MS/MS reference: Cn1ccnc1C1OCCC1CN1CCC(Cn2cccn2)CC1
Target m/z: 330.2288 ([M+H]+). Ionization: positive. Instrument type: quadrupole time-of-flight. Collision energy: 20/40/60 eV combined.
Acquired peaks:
# m/z | RA
330.229 | 100
262.192 | 4
178.135 | 56
167.117 | 3
165.103 | 28
149.108 | 8
135.092 | 29
134.084 | 4
110.097 | 44
81.070 | 8
81.045 | 4
79.054 | 5
CCS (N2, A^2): 177.0
